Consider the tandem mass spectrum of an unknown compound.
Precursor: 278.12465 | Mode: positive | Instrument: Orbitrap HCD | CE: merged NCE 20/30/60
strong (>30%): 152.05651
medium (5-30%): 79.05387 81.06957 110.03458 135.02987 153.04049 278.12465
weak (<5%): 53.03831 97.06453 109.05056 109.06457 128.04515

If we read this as [M+H]+, the neutral should be 278.12465 - 1.0073 = 277.1174 Da.
Tolerance 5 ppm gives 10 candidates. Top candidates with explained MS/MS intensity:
C12H15N5O3 -0.4 ppm, 100%
C12H23NO2S2 +1.3 ppm, 15%
C7H16ClN9O +2.7 ppm, 22%
C11H19NO7 +4.4 ppm, 15%
C9H16FN5O4 -4.5 ppm, 23%
Formula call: C12H15N5O3 | -0.4 ppm | RDBE 8
How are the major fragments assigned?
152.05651 C5H6N5O+, loss of C7H10O2; protonated guanine
135.02987 C5H3N4O+, loss of C7H13NO2
81.06957 C6H9+, loss of C6H7N5O3
79.05387 C6H7+, loss of C6H9N5O3
Structural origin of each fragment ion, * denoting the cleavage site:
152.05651 *n1cnc2c(=O)nc(N)[nH]c21
135.02987 *c1nc(=O)c2ncn(*)c2[nH]1
Chemical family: Nucleosides, nucleotides, and analogues / Nucleoside and nucleotide analogues
Confirmed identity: Entecavir, C12H15N5O3, OC1CC(n2cnc3c(=O)nc(N)[nH]c32)C(=C)C1CO
